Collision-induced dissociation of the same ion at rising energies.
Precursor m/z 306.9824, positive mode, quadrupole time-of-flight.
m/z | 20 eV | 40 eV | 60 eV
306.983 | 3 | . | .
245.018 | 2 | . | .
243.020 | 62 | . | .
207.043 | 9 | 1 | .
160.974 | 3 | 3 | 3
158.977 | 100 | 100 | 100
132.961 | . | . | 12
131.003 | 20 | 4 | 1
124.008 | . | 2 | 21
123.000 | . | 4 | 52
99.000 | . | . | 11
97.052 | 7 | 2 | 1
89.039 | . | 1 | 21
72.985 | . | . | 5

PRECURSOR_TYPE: [M+H]+. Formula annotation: C9H8Cl2N4O2S. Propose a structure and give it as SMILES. O=S(=O)(Cc1c(Cl)cccc1Cl)Nc1nnc[nH]1. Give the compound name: 1-(2,6-dichlorophenyl)-N-(4H-1,2,4-triazol-3-yl)methanesulfonamide.
